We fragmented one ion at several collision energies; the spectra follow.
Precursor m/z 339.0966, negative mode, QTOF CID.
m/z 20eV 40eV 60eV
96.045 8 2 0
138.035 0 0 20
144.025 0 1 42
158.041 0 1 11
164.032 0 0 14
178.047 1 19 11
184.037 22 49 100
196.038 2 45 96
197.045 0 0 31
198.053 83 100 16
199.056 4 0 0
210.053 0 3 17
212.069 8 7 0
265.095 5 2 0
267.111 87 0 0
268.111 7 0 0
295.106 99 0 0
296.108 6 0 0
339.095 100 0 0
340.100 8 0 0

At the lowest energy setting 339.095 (C16H14F3N2O3-) is the base peak; at the highest, 184.037 (C9H5F3N-) is.
Q: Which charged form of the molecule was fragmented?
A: [M-H]-
Q: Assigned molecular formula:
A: C16H15F3N2O3
Q: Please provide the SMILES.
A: Cn1c(C(=O)N(CC(=O)O)C2CC2)cc2cc(C(F)(F)F)ccc21
